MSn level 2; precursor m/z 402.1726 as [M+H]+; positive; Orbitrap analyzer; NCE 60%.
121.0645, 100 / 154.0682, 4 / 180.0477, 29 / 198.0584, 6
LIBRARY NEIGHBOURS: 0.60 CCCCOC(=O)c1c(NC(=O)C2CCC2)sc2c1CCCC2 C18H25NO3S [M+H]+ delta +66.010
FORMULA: C22H27NO4S
FRAGMENTS: 198.0584 C9H12NO2S+; 180.0477 C9H10NOS+; 154.0682 C8H12NS+; 121.0645 C8H9O+
RDBE: 10
GROUPS: ester; amide; methoxy; benzene ring; thiophene
SMILES: CCCOC(=O)c1c(NC(=O)CCc2ccc(OC)cc2)sc2c1CCCC2
